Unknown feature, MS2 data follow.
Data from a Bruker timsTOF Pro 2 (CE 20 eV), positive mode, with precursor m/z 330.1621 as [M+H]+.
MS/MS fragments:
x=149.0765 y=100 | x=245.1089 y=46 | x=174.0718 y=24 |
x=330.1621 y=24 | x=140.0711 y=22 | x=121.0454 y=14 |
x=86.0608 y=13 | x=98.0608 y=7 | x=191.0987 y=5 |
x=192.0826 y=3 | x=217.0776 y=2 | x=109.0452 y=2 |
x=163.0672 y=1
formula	C18H20FN3O2
smiles	O=C1CCCN1CCc1nc(C2(c3ccc(F)cc3)CCC2)no1
